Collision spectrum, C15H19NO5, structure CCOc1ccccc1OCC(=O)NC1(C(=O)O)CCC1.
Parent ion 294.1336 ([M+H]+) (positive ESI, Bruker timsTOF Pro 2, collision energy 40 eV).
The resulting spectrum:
strong (>30%): 77.039 93.034 95.050 121.029 121.065 122.037 123.044 151.076
medium (5-30%): 82.066 91.055 93.070 136.052
